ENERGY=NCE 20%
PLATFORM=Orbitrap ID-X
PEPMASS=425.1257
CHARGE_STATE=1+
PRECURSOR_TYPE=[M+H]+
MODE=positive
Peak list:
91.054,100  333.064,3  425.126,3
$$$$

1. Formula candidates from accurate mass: C18H26F2O5S2 (-1.3 ppm), C23H21ClN2O4 (-1.3 ppm), C13H24N6O6S2 (-3.4 ppm), C17H26Cl2N2O6 (+3.8 ppm), C16H18ClF5N6 (-4.1 ppm); 118 CHNOPSFCl formulas within 5 ppm
2. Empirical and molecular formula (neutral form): C23H21ClN2O4
3. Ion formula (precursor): C23H22ClN2O4+
4. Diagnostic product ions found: 91.054 = benzyl/tropylium
5. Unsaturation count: 14
6. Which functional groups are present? amide; aniline nitrogen; benzene ring; piperazine; aryl chloride
7. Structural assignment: O=C(c1cc(=O)c(OCc2ccccc2)co1)N1CCN(c2cccc(Cl)c2)CC1
